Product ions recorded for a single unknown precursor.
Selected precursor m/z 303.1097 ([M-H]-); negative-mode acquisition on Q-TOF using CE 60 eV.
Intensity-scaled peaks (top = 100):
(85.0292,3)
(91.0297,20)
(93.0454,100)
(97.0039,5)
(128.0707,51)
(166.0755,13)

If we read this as [M-H]-, the neutral should be 303.1097 + 1.0073 = 304.1170 Da.
My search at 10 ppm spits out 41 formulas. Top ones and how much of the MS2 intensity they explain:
C14H16N4O4 -0.6 ppm, 100%
C9H17ClN8O2 +2.2 ppm, 100%
C11H17FN4O5 -4.3 ppm, 100%
C12H21N2O5P -6.0 ppm, 100%
C10H12N10O2 +8.2 ppm, 100%
C14H16N4O4 and C10H12N10O2 explain the fragments about equally well. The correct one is C14H16N4O4 (-0.6 ppm, RDBE 9).
What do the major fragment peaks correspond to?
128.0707 C6H10NO2-, loss of C8H5N3O2
85.0292 C4H5O2-, loss of C10H10N4O2
Pieces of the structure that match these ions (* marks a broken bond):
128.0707 *N1CCC(C)(C(=O)O)C1
Conclusion: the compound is CC1(C(=O)O)CCN(C(=O)Cn2nc3ccccn3c2=O)C1, formula C14H16N4O4.
